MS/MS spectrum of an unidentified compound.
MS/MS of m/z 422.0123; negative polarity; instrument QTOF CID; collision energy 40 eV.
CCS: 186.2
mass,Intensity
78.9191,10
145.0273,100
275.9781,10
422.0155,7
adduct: [M-H]-
formula: C18H13BrF3N3O
smiles: Cc1cc(NC(=O)c2ccccc2C(F)(F)F)n(-c2cccc(Br)c2)n1
